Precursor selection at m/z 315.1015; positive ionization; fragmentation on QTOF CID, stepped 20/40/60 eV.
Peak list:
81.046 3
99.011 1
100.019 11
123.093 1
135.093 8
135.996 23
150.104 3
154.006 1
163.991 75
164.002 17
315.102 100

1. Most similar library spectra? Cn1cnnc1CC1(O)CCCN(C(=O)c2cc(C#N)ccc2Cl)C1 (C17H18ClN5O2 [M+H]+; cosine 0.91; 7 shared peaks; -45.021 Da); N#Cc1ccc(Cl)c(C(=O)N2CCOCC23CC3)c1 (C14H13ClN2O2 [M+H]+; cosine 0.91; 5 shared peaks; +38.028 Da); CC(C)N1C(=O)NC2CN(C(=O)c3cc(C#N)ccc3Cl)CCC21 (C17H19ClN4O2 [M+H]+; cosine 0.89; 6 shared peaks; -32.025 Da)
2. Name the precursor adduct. [M+H]+
3. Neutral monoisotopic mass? 314.0934
4. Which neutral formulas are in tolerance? C16H15ClN4O (+2.5 ppm), C8H19ClN6O3S (+4.6 ppm), C11H15FN6O2S (-6.0 ppm), C10H22N2O5S2 (-8.9 ppm), C8H16F2N6O3S (-9.7 ppm); 62 CHNOPSFCl formulas within 10 ppm
5. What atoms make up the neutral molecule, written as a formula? C16H15ClN4O
6. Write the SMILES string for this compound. N#Cc1ccc(Cl)c(C(=O)N2CCCC(c3ccn[nH]3)C2)c1
